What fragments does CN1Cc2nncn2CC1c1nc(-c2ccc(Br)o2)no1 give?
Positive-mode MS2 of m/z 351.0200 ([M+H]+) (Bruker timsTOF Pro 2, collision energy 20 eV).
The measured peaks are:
peak_mz = { 109.0765,111.0672,137.0827,165.0777,192.0881,240.9851,351.0200 };
i = { 78,64,1000,20,73,23,749 };
